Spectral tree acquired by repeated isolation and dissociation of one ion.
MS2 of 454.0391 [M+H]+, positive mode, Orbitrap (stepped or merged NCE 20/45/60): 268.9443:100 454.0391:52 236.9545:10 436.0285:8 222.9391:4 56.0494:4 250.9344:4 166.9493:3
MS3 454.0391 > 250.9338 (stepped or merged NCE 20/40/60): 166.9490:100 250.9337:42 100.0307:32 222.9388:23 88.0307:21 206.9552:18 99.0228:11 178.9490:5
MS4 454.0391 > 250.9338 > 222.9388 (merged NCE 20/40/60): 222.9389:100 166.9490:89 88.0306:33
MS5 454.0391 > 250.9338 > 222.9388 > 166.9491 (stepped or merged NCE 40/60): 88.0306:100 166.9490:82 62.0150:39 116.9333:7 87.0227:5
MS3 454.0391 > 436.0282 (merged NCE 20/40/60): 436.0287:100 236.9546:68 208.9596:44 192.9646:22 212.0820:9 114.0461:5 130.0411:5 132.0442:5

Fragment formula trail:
C21H17BrN3O4+ -(C11H13N3O)-> C10H4BrO3+ -(CO)-> C9H4BrO2+ -(C2O2)-> C7H4Br+
C21H17BrN3O4+ -(H2O)-> C21H15BrN3O3+
formula	C21H16BrN3O4
name	6-bromo-N-(1,5-dimethyl-3-oxo-2-phenyl-2,3-dihydro-1H-pyrazol-4-yl)-2-oxo-2H-chromene-3-carboxamide
smiles	Cc1c(NC(=O)c2cc3cc(Br)ccc3oc2=O)c(=O)n(-c2ccccc2)n1C
